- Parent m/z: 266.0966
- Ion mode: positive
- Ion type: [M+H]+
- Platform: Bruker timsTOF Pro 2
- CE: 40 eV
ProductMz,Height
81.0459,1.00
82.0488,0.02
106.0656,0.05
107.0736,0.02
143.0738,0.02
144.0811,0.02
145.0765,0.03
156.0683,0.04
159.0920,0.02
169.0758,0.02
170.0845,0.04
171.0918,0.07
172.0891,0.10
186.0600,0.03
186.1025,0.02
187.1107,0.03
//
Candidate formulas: C9H16FN3O3S (-1.2 ppm), C12H15N3O2S (+3.1 ppm), C9H14ClF2N5 (-4.7 ppm), C13H16NO3P (+9.6 ppm); 24 CHNOPSFCl formulas within 10 ppm
Which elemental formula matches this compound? C12H15N3O2S
Which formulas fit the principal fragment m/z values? 186.0600 C8H12NO2S+; 171.0918 C11H11N2+; 170.0845 C11H10N2+; 156.0683 C10H8N2+; 106.0656 C7H8N+; 81.0459 C4H5N2+
Putative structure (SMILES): Cc1ccc(NCc2cc[nH]n2)cc1S(C)(=O)=O
